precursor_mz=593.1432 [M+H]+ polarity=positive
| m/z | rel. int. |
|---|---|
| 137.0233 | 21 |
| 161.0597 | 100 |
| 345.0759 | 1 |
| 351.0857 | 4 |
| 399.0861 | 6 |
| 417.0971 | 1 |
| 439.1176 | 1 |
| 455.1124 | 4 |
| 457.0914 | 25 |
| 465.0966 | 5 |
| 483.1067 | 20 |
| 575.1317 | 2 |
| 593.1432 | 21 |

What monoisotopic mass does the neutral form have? 592.1369
Candidate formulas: C34H24O10 (-1.7 ppm), C30H20F4N4O5 (-1.8 ppm), C21H31F3N2O10S2 (-2.2 ppm), C37H25N2O2PS (-2.6 ppm), C20H26F2N8O7S2 (+4.3 ppm); 466 CHNOPSFCl formulas within 5 ppm
What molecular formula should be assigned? C34H24O10
Assign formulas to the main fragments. 483.1067 C28H19O8+, 465.0966 C28H17O7+, 457.0914 C26H17O8+, 455.1124 C27H19O7+, 399.0861 C24H15O6+, 351.0857 C20H15O6+, 161.0597 C10H9O2+, 137.0233 C7H5O3+
Assign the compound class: 2-arylbenzofuran flavonoids
Output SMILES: CC12CC(c3ccc(O)cc3O1)C13OC1(c1ccc(O)cc1O)Oc1cc(-c4cc5ccc(O)cc5o4)cc(O)c1C3C2=O
What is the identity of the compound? Mulberrofuran q
Taxonomic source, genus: Morus
Instrument: Orbitrap ID-X
Energy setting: NCE 20
